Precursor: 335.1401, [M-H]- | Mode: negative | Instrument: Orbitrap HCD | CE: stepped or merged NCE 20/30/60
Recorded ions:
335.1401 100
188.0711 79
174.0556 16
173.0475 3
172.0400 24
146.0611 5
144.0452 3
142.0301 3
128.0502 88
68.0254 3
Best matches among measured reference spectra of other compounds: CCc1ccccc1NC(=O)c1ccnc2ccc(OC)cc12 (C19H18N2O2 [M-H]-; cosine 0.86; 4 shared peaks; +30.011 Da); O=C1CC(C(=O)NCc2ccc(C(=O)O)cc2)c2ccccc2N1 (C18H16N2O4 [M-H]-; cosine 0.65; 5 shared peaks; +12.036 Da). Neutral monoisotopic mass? 336.1474. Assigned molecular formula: C20H20N2O3. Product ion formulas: 188.0711 C11H10NO2-; 174.0556 C10H8NO2-; 173.0475 C10H7NO2-; 172.0400 C10H6NO2-; 146.0611 C9H8NO-; 142.0301 C9H4NO-; 128.0502 C9H6N-. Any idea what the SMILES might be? COC(=O)c1cn(CC(=O)Nc2cccc(C)c2C)c2ccccc12.
